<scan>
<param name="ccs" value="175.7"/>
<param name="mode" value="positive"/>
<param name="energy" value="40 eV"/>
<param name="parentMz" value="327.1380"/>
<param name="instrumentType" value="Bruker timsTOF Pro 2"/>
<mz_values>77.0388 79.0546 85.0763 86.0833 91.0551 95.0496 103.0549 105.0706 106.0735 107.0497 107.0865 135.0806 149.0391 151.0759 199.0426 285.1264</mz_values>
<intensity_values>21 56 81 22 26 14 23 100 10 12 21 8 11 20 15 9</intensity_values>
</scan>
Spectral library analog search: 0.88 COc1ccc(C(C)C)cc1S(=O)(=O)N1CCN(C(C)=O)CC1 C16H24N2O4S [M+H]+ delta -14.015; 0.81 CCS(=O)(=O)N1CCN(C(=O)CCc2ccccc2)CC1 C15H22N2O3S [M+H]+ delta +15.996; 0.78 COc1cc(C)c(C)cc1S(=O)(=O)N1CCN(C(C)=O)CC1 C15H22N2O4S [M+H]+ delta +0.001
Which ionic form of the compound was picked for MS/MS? [M+H]+
Give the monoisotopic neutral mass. 326.1300
Formulas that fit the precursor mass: C15H20ClFN4O (-0.7 ppm), C15H22N2O4S (+2.1 ppm), C10H17F3N6O3 (-2.1 ppm), C10H20ClF5N4 (+3.2 ppm), C7H18F4N6O4 (-5.6 ppm); 53 CHNOPSFCl formulas within 10 ppm
Chemical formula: C15H22N2O4S
Fragmentation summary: 199.0426 C9H11O3S+, 107.0865 C8H11+, 105.0706 C8H9+, 103.0549 C8H7+, 91.0551 C7H7+, 85.0763 C4H9N2+, 79.0546 C6H7+, 77.0388 C6H5+
Rings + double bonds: 6
Which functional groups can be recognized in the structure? amide, methoxy, sulfonamide, benzene ring, piperazine
Connectivity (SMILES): CCc1ccc(OC)c(S(=O)(=O)N2CCN(C(C)=O)CC2)c1
